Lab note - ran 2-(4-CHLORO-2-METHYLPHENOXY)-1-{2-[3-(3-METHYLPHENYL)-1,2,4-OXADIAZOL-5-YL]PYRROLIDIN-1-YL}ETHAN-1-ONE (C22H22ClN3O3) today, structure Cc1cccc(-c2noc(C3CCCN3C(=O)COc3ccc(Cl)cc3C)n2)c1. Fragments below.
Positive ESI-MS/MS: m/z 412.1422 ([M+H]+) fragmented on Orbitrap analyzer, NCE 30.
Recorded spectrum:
strong (>30%): 70.065 [C4H8N+] 224.084 [C12H15ClNO+] 252.078 [C13H15ClNO2+]
medium (5-30%): 83.073 [C5H9N+] 155.026 [C8H8ClO+]
weak (<5%): 82.065 [C5H8N+] 145.076 [C9H9N2+]
